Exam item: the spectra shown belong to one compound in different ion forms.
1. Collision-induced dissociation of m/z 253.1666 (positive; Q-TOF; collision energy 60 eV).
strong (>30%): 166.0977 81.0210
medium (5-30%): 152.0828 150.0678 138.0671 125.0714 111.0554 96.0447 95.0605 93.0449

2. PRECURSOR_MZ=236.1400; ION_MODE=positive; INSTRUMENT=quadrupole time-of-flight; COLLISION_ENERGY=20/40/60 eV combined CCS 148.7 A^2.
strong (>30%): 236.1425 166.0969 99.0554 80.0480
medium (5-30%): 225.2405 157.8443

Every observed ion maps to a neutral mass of 252.1593 from 253.1666 as [M+H]+; 252.1593 from 236.1400 as [M+H-NH3]+.
FORMULA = C12H20N4O2
FRAGMENTS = from the [M+H]+ precursor, 166.0977 C8H12N3O+; 138.0671 C6H8N3O+; 96.0447 C5H6NO+; 95.0605 C5H7N2+; 93.0449 C5H5N2+
SMILES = COc1nc(C)nc(NCC(C)(C)C(N)=O)c1C
